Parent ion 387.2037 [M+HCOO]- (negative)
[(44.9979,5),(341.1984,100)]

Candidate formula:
C19H26N4O2
Which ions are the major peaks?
341.1984 C19H25N4O2-
Q: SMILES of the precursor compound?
C(=O)(NCCc1cccc2[nH]ccc12)N1CCC(N(C)C(C)=O)CC1
Which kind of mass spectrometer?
Orbitrap ID-X
CE:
NCE 15
